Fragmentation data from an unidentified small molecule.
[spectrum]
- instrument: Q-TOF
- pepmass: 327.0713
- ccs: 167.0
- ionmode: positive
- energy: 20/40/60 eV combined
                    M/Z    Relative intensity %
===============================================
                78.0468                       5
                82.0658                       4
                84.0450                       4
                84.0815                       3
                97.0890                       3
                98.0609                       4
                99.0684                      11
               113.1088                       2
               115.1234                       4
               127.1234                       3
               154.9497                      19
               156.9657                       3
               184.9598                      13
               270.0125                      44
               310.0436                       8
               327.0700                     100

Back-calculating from [M+H]+, 327.0713 - 1.0073 yields a neutral mass of 326.0640 Da.
The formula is C14H19BrN2O2 (+3.2 ppm, RDBE 6).
The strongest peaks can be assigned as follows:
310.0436 C14H17BrNO2+, loss of ammonia (H3N)
270.0125 C11H13BrNO2+, loss of C3H7N
184.9598 C7H6BrO+, loss of C7H14N2O
154.9497 C6H4Br+, loss of C8H16N2O2
99.0684 C5H9NO+, loss of C9H11BrNO
98.0609 C5H8NO+, loss of C9H12BrNO
78.0468 C6H6+, loss of C8H14BrN2O2
Likely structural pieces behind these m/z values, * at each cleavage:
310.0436 *C(C)CN(CC(*)C)C(=O)COc1cccc(Br)c1
184.9598 *COc1cccc(Br)c1
154.9497 *c1cccc(Br)c1
78.0468 *c1cccc(*)c1
Identified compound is 2-(3-bromophenoxy)-1-(3,5-dimethylpiperazin-1-yl)ethan-1-one; C14H19BrN2O2; CC1CN(C(=O)COc2cccc(Br)c2)CC(C)N1
